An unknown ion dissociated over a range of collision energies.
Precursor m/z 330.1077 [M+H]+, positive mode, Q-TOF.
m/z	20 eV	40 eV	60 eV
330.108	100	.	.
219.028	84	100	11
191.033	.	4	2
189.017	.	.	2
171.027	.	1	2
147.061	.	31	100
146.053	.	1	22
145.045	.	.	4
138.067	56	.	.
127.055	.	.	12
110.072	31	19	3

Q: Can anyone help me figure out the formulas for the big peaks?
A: 219.028 C12H8FOS+; 138.067 C6H8N3O+
Q: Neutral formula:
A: C17H16FN3OS
Q: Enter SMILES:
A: Cc1cc(C(=O)N(C)c2cnn(C)c2)sc1-c1ccc(F)cc1
